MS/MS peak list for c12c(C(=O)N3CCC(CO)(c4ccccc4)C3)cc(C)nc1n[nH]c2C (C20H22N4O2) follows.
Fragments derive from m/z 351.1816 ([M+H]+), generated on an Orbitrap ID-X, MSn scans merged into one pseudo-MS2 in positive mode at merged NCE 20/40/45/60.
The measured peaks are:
s (>30%): m/z 147.0790 [C8H9N3+]	148.0867 [C8H10N3+]	203.0927 [C10H11N4O+]	351.1811 [C20H23N4O2+]
m (5-30%): m/z 42.0339 [C2H4N+]	51.0229 [C4H3+]	53.0386 [C4H5+]	65.0385 [C5H5+]	80.0494 [C5H6N+]	91.0541 [C7H7+]	92.0494	93.0572	95.0491	107.0603	118.0650 [C8H8N+]	119.0603	120.0807 [C8H10N+]	146.0712 [C8H8N3+]
w (<5%): m/z 66.0464 [C5H6+]	145.0885 [C10H11N+]
